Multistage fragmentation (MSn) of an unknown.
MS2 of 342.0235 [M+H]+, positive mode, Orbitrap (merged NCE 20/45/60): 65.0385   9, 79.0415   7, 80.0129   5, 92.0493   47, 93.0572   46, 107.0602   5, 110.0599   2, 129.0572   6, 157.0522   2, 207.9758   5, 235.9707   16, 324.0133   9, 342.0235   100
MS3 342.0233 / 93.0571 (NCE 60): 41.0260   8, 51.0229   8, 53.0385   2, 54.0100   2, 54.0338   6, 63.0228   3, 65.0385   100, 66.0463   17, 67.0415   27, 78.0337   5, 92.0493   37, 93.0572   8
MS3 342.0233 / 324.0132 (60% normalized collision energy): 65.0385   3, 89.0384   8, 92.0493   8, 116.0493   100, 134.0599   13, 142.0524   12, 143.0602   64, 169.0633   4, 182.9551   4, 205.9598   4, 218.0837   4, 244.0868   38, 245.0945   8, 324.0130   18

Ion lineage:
C16H13BrN3O+, minus C10H6BrN2O gives C6H7N+
C16H13BrN3O+, minus H2O gives C16H11BrN3+
formula	C16H12BrN3O
smiles	O=c1ccc(-c2cccc(Br)c2)nn1Cc1cccnc1
